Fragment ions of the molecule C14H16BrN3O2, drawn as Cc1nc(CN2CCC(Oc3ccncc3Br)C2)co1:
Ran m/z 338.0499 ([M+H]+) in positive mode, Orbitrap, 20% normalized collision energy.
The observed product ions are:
[68.0492: 3 C4H6N+ / 70.0648: 5 C4H8N+ / 96.0441: 13 C5H6NO+ / 165.1022: 100 C9H13N2O+]
